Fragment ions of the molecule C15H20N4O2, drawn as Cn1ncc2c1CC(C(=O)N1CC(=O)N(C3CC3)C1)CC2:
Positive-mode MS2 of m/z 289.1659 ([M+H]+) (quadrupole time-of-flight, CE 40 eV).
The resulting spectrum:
[192.1135;262 "C10H14N3O+" / 181.0975;71 "C9H13N2O2+" / 163.0870;84 "C9H11N2O+" / 135.0922;999 "C8H11N2+" / 133.0764;41 "C8H9N2+" / 94.0654;51 "C6H8N+"]
CCS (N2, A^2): 175.8
